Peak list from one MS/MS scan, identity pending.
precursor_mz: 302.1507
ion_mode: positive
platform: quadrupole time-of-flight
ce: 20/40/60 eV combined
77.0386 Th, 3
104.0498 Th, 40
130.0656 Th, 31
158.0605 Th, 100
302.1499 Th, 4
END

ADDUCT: [M+H]+
FORMULA: C16H19N3O3
SMILES: NC(=O)C1(O)CCN(Cc2cnc(-c3ccccc3)o2)CC1
